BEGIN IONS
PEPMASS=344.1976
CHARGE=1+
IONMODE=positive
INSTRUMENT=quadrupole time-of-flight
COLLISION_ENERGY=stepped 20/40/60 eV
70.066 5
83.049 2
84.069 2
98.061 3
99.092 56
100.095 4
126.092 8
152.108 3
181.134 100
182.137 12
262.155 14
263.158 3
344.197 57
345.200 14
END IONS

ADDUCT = [M+H]+
NEUTRAL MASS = 343.1896
FORMULA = C19H25N3O3
FRAGMENTS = 262.155 C14H20N3O2+, 181.134 C10H17N2O+, 152.108 C9H14NO+, 126.092 C7H12NO+, 99.092 C5H11N2+, 70.066 C4H8N+
SMILES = O=C(C1CCC1)N1CCN(CC(=O)N2CCOc3ccccc32)CC1
